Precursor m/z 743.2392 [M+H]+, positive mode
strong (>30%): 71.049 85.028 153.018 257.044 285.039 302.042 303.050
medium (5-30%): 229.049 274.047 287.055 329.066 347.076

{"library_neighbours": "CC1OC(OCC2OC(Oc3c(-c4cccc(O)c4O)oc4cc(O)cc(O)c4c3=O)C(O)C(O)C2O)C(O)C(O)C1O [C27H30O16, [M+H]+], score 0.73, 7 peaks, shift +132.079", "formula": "C33H42O19", "groups": "phenol; alcohol; glycoside; benzene ring", "smiles": "CC1OC(OCC2OC(Oc3c(-c4ccc(OCCO)c(OCCO)c4)oc4cc(OCCO)cc(O)c4c3=O)C(O)C(O)C2O)C(O)C(O)C1O", "name": "Troxerutin", "instrument": "Orbitrap ID-X", "collision_energy": "NCE 60%"}
